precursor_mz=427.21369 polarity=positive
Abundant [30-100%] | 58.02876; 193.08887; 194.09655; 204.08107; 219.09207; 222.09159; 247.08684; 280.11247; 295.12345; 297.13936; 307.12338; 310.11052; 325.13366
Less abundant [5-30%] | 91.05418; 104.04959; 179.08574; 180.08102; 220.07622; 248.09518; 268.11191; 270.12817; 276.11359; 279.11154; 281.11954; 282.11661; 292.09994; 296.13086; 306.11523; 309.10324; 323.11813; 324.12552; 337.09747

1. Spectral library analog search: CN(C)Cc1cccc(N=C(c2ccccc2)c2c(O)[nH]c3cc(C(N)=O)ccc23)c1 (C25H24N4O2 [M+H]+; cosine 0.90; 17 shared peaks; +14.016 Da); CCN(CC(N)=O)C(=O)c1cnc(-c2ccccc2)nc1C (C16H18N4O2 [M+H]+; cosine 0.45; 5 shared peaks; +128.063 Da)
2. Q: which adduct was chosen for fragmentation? [M+H]+
3. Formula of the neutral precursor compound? C26H26N4O2
4. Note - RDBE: 16
5. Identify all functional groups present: amide, tertiary amine, benzene ring, indole
6. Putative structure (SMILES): CNC(=O)c1ccc2c(C(=Nc3cccc(CN(C)C)c3)c3ccccc3)c(O)[nH]c2c1
7. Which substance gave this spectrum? MEK inhibitor
8. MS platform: Orbitrap ID-X
9. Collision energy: NCE 60
